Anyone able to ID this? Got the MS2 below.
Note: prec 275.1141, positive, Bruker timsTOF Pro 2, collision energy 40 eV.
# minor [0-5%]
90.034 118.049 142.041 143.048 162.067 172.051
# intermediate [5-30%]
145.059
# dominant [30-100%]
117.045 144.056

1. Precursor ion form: [M+H]+
2. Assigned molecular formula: C13H14N4O3
3. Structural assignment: COC(=O)CN(C)C(=O)c1cccc(-n2cccn2)n1
